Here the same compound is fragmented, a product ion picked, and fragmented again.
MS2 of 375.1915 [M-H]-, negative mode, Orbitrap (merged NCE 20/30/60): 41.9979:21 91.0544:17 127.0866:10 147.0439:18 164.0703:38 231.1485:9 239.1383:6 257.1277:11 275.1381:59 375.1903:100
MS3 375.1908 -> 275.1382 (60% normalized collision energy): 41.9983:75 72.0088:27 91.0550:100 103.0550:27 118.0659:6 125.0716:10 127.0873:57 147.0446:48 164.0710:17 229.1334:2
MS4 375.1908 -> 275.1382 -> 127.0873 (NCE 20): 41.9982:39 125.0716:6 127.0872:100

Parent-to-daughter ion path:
C20H27N2O5- -(C5H8O2)-> C15H19N2O3- -(C9H8O2)-> C6H11N2O-
FORMULA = C20H28N2O5
SMILES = CC(C)(C)OC(=O)N1CCC(C(=O)NC(Cc2ccccc2)C(=O)O)CC1
